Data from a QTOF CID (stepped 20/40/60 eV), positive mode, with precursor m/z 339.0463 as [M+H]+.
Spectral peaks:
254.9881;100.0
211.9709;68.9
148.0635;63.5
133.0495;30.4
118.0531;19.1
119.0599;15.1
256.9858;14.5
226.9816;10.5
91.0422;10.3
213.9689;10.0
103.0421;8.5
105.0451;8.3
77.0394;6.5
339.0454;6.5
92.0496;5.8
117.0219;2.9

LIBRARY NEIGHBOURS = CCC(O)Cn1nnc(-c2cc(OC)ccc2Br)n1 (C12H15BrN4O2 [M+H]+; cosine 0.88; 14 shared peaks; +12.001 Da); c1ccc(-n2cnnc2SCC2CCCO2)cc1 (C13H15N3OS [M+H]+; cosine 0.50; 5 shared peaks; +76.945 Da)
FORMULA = C13H15BrN4O2
FRAGMENTS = 254.9881 C8H8BrN4O+, 133.0495 C6H5N4+, 77.0394 C6H5+
DIAGNOSTIC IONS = 77.0394 = phenyl
SMILES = O(C)c1ccc(Br)c(-c2nnn(CC3(O)CCC3)n2)c1
